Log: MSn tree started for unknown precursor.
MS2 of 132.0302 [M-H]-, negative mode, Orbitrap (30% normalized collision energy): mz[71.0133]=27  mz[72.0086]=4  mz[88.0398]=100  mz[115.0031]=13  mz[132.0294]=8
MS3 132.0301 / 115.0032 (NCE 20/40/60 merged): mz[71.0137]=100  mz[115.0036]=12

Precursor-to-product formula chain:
C4H6NO4-, minus H3N gives C4H3O4-
Identify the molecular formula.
C4H7NO4
Structural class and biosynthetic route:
Amino acids and Peptides / Small peptides
What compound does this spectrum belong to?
L-aspartic acid
Any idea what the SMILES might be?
NC(CC(=O)O)C(=O)O
Reported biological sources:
Caenorhabditis elegans, Homo sapiens, Escherichia coli, Chondria armata, among others
